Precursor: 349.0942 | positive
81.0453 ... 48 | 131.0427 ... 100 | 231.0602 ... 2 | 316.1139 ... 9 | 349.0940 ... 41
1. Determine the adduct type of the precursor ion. [M+H]+
2. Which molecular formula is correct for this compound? C16H14F2N4OS
3. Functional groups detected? thioether; benzene ring; imidazole; pyrimidine
4. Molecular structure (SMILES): Cc1c(-c2ccccc2)[nH]c(SCc2nccn2C(F)F)nc1=O
5. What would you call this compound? 2-({[1-(difluoromethyl)-1H-imidazol-2-yl]methyl}sulfanyl)-5-methyl-6-phenyl-1,4-dihydropyrimidin-4-one
6. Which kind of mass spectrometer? Bruker timsTOF Pro 2
7. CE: stepped 20/40/60 eV
8. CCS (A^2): 173.2
